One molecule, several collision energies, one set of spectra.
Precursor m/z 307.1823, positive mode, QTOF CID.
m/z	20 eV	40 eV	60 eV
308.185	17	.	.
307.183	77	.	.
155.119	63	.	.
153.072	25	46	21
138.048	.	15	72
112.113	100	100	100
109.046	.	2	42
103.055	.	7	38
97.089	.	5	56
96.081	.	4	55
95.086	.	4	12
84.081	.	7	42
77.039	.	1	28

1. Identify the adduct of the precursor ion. [M+H-H2O]+
2. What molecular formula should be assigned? C17H25FN2O3
3. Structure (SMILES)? COc1cc(C(C)NC(=O)N2CCCC2C(C)(C)O)ccc1F
4. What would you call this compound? N-[1-(4-fluoro-3-methoxyphenyl)ethyl]-2-(2-hydroxypropan-2-yl)pyrrolidine-1-carboxamide
